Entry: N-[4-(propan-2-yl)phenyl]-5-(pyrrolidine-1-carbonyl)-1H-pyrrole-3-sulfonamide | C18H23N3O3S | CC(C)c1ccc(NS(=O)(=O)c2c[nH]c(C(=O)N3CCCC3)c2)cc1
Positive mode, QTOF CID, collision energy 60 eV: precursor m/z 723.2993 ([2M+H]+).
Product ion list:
strong (>30%): 98.0603 134.0972 135.1036 165.1028 227.0490 320.1066 362.1534
medium (5-30%): 72.0812 120.0810 179.0816
weak (<5%): 93.0576 107.0856 163.0879
CCS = 263.1
